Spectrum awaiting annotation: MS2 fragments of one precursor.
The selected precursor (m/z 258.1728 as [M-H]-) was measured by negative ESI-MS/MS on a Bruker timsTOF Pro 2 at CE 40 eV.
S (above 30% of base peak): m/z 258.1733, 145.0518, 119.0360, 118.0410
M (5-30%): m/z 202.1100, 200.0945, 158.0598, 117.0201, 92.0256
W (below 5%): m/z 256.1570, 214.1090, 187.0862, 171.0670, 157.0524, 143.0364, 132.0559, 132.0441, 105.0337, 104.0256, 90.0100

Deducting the [M-H]- adduct from the precursor gives 258.1728 + 1.0073 = 259.1801 Da.
Even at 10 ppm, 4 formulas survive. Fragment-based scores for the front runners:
C14H21N5 +1.5 ppm, 100%
C11H22FN5O -2.9 ppm, 1%
C13H26ClN3 -5.6 ppm, 5%
C13H25NO4 +6.6 ppm, 80%
Peak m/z 132.0559 is consistent with C7H6N3-, a subformula of C14H21N5 but not of C13H25NO4.
Scoring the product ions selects C14H21N5 (mass error +1.5 ppm, RDBE 7).
Assigned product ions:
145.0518 C7H5N4-, loss of C7H15N
119.0360 C5H3N4-, loss of C9H17N
118.0410 C6H4N3-, loss of C8H16N2
117.0201 C5HN4-, loss of C9H19N
92.0256 C4H2N3-, loss of C10H18N2
Our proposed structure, CCCCN1CCC(Nc2cnc(C#N)cn2)CC1, matches the formula C14H21N5.
